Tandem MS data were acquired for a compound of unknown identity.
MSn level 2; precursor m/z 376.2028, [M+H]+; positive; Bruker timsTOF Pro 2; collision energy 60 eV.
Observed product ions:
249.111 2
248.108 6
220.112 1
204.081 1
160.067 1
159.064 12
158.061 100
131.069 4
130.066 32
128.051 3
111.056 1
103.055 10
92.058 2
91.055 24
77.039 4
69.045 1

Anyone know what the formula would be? C23H25N3O2. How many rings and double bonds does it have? 13. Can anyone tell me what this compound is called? rac-3-[(4aR,7aS)-4-benzyl-octahydropyrrolo[3,4-b][1,4]oxazine-6-carbonyl]-1-methyl-1H-indole. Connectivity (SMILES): Cn1cc(C(=O)N2CC3OCCN(Cc4ccccc4)C3C2)c2ccccc21.
